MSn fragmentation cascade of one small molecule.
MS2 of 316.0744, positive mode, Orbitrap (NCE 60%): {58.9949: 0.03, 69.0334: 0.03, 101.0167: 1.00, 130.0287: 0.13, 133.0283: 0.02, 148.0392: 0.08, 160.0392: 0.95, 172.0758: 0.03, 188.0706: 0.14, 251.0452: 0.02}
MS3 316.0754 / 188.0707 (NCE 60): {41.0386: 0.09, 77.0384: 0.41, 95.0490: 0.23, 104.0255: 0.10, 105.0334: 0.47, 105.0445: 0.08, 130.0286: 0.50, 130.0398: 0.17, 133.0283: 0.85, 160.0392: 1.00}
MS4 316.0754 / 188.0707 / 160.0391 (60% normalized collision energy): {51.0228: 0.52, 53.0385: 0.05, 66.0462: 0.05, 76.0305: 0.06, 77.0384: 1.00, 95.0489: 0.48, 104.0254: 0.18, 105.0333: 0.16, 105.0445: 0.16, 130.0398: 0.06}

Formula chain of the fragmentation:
C15H14N3O3S+, minus C4H4N2OS gives C11H10NO2+, minus C2H4 gives C9H6NO2+
{"adduct": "[M+H]+", "formula": "C15H13N3O3S", "smiles": "O=C(CCCN1C(=O)c2ccccc2C1=O)Nc1nccs1"}
